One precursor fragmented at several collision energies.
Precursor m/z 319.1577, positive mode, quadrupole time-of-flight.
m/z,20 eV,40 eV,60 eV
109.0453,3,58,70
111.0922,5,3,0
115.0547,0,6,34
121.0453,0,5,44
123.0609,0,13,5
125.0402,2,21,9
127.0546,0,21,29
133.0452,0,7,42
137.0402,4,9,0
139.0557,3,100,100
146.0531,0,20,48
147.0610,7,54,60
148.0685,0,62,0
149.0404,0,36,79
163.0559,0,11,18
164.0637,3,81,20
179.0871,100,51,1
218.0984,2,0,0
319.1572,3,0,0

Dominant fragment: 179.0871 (C11H12FO+) at low energy, 139.0557 (C8H8FO+) at high energy.
{"adduct": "[M+H]+", "fragments": "179.0871 C11H12FO+, 163.0559 C10H8FO+, 149.0404 C9H6FO+, 148.0685 C10H9F+, 147.0610 C10H8F+, 146.0531 C10H7F+, 139.0557 C8H8FO+, 133.0452 C9H6F+", "formula": "C16H19FN4O2", "smiles": "C(=O)(NC1CC(c2ccc(OC)c(F)c2)C1)c1cn(CC)nn1"}
